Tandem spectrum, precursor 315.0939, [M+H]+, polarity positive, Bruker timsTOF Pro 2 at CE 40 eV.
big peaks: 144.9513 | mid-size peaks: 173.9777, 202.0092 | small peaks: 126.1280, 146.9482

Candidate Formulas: C9H16F2N4O4S (+1.9 ppm), C14H19ClN2O2S (+3.3 ppm), C15H17F2O3P (-5.5 ppm), C15H20ClO3P (+8.8 ppm); 67 CHNOPSFCl formulas within 10 ppm
Formula: C14H19ClN2O2S
Precursor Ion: C14H20ClN2O2S+
Fragments: 202.0092 C8H9ClNOS+, 173.9777 C6H5ClNOS+, 144.9513 C5H2ClOS+
Groups: amide, lactam, thiophene, aryl chloride
Smiles: CC(C)CC1C(=O)NCCCN1C(=O)c1cc(Cl)cs1
